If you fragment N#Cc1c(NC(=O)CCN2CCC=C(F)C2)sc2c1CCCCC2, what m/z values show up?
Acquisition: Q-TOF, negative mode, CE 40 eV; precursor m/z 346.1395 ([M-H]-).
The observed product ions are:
HIGH, above 30% of base peak	274.1016, 164.0530, 346.1376
MID, 5-30%	189.0479, 190.0574, 191.0650
LOW, below 5%	213.1017, 108.0812, 162.0377, 270.1299, 176.0551
